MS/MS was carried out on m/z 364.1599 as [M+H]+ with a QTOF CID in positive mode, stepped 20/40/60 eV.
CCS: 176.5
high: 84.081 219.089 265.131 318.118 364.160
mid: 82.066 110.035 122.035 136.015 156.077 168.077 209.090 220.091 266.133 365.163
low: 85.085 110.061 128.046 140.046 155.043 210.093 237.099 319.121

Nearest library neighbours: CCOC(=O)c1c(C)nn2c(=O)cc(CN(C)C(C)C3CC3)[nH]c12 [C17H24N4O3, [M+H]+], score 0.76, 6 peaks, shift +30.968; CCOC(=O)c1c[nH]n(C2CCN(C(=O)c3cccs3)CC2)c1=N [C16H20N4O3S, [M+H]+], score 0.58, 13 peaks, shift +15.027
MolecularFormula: C14H20F3N5O3
In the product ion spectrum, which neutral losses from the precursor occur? C2H6O (ethanol) to 318.118
Anyone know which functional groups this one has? ester, urea, piperidine, pyrazole, trifluoromethyl
Any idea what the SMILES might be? CCOC(=O)c1c[nH]n(C2CCN(C(=O)NCC(F)(F)F)CC2)c1=N
Which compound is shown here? ethyl 3-imino-2-{1-[(2,2,2-trifluoroethyl)carbamoyl]piperidin-4-yl}-2,3-dihydro-1H-pyrazole-4-carboxylate
